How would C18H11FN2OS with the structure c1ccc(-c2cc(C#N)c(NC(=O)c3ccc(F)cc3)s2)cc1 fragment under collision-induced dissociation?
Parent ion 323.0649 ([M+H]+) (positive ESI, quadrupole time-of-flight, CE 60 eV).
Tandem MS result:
74.016;8 [C6H2+]
75.023;15 [C6H3+]
95.029;100 [C6H4F+]
115.054;5
122.040;4 [C7H5FN+]
123.026;39
140.049;5
CCS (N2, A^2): 175.8
